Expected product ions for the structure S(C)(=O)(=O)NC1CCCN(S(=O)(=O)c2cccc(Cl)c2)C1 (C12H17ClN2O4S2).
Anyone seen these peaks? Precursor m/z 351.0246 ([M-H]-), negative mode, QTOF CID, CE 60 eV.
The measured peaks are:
(93.996, 999)
(78.972, 623)
(111.000, 320)
(174.962, 181)
(126.010, 118)
(63.961, 95)
(77.966, 95)
(189.976, 91)
(78.985, 85)
(177.071, 53)
(189.971, 51)
(90.033, 38)
